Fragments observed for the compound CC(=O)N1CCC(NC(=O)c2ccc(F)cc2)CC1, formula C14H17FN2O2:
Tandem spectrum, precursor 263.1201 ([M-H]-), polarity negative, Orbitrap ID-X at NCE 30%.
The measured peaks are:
         m/z         RA %        label
======================================
     221.109        100.0  C12H14FN2O-
      95.030         12.1       C6H4F-
     263.119         10.8 C14H16FN2O2-
      41.998          4.3         CNO-
     125.072          3.5     C6H9N2O-
     111.056          2.6     C5H7N2O-
